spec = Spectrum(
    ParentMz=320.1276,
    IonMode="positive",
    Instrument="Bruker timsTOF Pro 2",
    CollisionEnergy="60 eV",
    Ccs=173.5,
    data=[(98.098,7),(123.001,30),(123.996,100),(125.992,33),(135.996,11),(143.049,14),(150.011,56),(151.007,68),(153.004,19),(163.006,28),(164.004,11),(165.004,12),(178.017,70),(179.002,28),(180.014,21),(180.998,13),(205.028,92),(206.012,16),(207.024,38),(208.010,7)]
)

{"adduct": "[M+H]+", "neutral_mass": "319.1200", "precursor_ion": "C15H19ClN5O+", "fragments": "205.028 C9H6ClN4+, 178.017 C8H5ClN3+, 150.011 C8H5ClN+, 123.996 C6H3ClN+, 123.001 C7H4Cl+", "formula": "C15H18ClN5O", "rdbe": "9", "groups": "amide, tertiary amine, benzene ring, pyrrolidine, aryl chloride", "smiles": "O=C(NCCN1CCCC1)c1cc(Cl)ccc1-n1cncn1"}
